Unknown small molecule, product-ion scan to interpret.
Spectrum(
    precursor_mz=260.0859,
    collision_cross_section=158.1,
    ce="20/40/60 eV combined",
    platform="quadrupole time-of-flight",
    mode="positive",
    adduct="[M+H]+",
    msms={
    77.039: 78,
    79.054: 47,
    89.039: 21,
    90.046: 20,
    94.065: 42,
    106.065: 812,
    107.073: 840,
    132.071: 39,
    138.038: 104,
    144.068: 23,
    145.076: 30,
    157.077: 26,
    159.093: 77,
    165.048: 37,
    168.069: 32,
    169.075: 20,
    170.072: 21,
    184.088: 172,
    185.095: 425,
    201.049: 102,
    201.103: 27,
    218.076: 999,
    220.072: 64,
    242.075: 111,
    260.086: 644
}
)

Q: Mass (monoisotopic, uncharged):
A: 259.0779
Q: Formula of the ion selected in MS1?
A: C13H14N3OS+
Q: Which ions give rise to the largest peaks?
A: 218.076 C11H12N3S+; 107.073 C7H9N+; 106.065 C7H8N+
Q: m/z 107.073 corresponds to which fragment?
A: C7H9N+
Q: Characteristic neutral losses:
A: C2H2O (ketene) to 218.076
Q: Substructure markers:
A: 77.039 = phenyl
Q: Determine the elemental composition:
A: C13H13N3OS
Q: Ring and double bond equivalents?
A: 9
Q: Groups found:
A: amide; benzene ring; pyrimidine
Q: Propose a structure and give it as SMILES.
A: CC(=O)Nc1ccc(Sc2ncccn2)cc1C
Q: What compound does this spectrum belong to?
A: N-[2-methyl-4-(pyrimidin-2-ylsulfanyl)phenyl]acetamide
